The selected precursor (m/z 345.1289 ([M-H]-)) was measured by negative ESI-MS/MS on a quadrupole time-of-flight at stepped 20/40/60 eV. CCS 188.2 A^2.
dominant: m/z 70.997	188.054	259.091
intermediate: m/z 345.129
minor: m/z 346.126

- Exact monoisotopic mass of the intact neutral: 346.1351
- Which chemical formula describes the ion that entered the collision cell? C18H21N2O3S-
- Which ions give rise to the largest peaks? 259.091 C14H15N2OS-; 188.054 C11H10NS-
- formula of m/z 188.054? C11H10NS-
- Going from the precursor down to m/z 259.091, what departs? C4H6O2
- Give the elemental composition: C18H22N2O3S
- how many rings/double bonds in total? 9
- Which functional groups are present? carboxylic acid; amide; benzene ring; thiazole
- SMILES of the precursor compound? CCN(CC(C)C(=O)O)C(=O)c1sc(Cc2ccccc2)nc1C
- Compound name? 3-[1-(2-benzyl-4-methyl-1,3-thiazol-5-yl)-N-ethylformamido]-2-methylpropanoic acid
